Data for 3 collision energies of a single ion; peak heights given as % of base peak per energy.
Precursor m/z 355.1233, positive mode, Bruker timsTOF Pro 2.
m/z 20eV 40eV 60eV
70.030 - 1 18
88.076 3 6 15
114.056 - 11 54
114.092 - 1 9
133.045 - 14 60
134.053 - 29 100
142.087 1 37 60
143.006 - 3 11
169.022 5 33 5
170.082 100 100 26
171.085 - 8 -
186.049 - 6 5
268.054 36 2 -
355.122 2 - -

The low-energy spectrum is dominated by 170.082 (C8H12NO3+), the high-energy spectrum by 134.053 (C9H7F+).
{"adduct": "[M+H]+", "formula": "C17H20ClFN2O3", "smiles": "O=C(CCC(=O)N1CCOCC1)NC1CC1c1c(F)cccc1Cl"}
